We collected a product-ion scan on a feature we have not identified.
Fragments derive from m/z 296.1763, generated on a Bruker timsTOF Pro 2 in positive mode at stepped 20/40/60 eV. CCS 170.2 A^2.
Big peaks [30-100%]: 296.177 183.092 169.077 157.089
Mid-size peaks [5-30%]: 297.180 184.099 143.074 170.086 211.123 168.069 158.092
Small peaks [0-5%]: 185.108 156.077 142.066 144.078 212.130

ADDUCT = [M+H]+
NEUTRAL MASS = 295.1685
PRECURSOR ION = C18H22N3O+
FRAGMENTS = 183.092 C12H11N2+, 169.077 C11H9N2+, 143.074 C10H9N+
FORMULA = C18H21N3O
RDBE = 10
GROUPS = amide; aniline nitrogen; benzene ring; pyridine; pyrrolidine
SMILES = Cc1ccc2nccc(N3CCCC3C(=O)NC3CC3)c2c1
